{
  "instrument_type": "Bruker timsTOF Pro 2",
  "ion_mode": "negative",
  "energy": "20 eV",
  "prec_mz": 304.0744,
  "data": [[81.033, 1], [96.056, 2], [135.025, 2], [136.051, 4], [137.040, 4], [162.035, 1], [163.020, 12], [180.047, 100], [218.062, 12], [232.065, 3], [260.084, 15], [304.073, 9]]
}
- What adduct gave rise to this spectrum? [M-H]-
- Formula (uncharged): C14H12FN3O4
- Common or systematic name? 2-[3-(5-fluoro-2,3-dihydro-1-benzofuran-2-amido)-1H-pyrazol-1-yl]acetic acid
- SMILES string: O=C(O)Cn1ccc(NC(=O)C2Cc3cc(F)ccc3O2)n1
